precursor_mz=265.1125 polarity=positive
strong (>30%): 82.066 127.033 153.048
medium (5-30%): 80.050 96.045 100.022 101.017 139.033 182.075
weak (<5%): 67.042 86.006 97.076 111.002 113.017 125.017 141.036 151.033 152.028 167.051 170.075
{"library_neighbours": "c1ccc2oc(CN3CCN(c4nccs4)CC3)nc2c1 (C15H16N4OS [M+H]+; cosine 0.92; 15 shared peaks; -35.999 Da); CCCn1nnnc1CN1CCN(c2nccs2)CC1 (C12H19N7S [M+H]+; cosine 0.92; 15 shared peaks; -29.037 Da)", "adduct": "[M+H]+", "neutral_mass": "264.1045", "formula": "C12H16N4OS", "smiles": "Cc1cnc(CN2CCN(c3nccs3)CC2)o1", "name": "1-[(5-methyl-1,3-oxazol-2-yl)methyl]-4-(1,3-thiazol-2-yl)piperazine", "instrument": "Bruker timsTOF Pro 2", "collision_energy": "40 eV", "ccs": "160.2"}
